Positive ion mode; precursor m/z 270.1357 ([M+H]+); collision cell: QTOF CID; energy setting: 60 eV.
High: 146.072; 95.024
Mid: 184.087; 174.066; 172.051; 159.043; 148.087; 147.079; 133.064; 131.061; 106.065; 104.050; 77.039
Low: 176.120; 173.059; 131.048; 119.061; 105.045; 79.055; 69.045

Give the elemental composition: C14H15N5O
Compound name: N-(1-ethyl-5-methyl-1H-1,3-benzodiazol-2-yl)-1H-pyrazole-3-carboxamide
Compound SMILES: CCn1c(NC(=O)c2cc[nH]n2)nc2cc(C)ccc21
